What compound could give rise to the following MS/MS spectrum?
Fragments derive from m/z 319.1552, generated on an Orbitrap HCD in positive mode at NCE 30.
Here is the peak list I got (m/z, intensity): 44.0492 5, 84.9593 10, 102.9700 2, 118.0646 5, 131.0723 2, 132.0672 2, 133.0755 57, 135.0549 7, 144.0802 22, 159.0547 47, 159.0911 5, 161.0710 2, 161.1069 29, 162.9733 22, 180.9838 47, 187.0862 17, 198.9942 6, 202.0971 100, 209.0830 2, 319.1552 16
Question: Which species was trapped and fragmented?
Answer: [M+H]+
Question: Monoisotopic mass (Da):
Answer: 318.1481
Question: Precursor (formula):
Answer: C19H19N4O+
Question: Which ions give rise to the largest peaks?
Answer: 202.0971 C11H12N3O+; 187.0862 C11H11N2O+; 161.1069 C10H13N2+; 159.0547 C9H7N2O+; 144.0802 C10H10N+; 133.0755 C8H9N2+; 118.0646 C8H8N+; 44.0492 C2H6N+
Question: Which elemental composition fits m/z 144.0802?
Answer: C10H10N+
Question: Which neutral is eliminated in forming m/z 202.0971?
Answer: C8H7N
Question: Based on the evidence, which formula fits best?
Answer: C19H18N4O
Question: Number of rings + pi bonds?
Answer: 13
Question: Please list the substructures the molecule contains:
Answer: urea; benzene ring; indole
Question: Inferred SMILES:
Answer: O=C(NCCn1ccc2ccccc21)Nc1c[nH]c2ccccc12
